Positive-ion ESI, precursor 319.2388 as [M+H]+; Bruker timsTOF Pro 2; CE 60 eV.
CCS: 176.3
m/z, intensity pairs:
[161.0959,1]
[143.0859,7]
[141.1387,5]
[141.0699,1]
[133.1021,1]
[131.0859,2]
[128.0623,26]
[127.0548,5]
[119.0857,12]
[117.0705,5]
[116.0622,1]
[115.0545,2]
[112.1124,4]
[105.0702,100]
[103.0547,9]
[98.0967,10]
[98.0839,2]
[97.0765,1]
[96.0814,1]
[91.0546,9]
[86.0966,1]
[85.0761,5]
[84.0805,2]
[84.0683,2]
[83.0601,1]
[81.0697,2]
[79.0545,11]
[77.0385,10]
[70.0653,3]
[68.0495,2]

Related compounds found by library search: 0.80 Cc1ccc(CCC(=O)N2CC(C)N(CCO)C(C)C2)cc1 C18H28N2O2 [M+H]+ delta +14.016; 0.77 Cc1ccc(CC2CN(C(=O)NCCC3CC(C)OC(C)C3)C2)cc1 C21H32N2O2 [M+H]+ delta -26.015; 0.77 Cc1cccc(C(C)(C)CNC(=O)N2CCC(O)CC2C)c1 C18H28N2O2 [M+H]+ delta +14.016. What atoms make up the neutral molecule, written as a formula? C19H30N2O2. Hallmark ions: 91.0546 = benzyl/tropylium, 77.0385 = phenyl. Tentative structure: OC(C)(C)CN1CCN(C(=O)CCCc2ccc(C)cc2)CC1.
